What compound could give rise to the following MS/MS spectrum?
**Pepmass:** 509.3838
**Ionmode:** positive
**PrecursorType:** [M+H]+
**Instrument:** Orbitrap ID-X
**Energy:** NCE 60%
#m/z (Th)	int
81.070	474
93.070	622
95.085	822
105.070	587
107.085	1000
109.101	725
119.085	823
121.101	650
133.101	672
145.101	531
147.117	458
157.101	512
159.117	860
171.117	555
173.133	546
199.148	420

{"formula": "C30H52O6", "name": "Fasciculol C", "smiles": "CC(C)(O)C(O)CCC(CO)C1CCC2(C)C3=C(CC(O)C12C)C1(C)CC(O)C(O)C(C)(C)C1CC3"}
